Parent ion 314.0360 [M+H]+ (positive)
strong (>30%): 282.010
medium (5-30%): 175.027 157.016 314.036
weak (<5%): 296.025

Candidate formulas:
C12H12ClN3O3S (-0.2 ppm), C12H10Cl2FN5 (-3.2 ppm), C8H13FN3O5PS (-3.3 ppm); 39 CHNOPSFCl formulas within 5 ppm
MolecularFormula:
C12H12ClN3O3S
What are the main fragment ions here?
296.025 C12H11ClN3O2S+; 282.010 C11H9ClN3O2S+; 157.016 C6H6ClN2O+
Known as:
methyl 3-{[(4-chloro-1-ethyl-1H-pyrazol-3-yl)carbonyl]amino}-2-thiophenecarboxylate
Structural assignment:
CCn1cc(Cl)c(C(=O)Nc2ccsc2C(=O)OC)n1
Instrument:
Orbitrap ID-X
Collision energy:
NCE 15%
